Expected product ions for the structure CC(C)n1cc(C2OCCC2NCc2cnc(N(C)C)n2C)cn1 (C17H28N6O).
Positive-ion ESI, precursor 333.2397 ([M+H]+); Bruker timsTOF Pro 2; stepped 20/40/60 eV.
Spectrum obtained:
333.240 100 = C17H29N6O+ | 126.103 50 = C6H12N3+ | 138.103 25 = C7H12N3+ | 111.079 23 | 96.056 7 | 124.088 6 = C6H10N3+ | 110.084 6 = C6H10N2+ | 110.072 6 = C5H8N3+ | 82.053 5 = C4H6N2+ | 81.044 5 = C4H5N2+ | 95.061 4 = C5H7N2+ | 94.052 3 = C5H6N2+
Collision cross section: 177.8
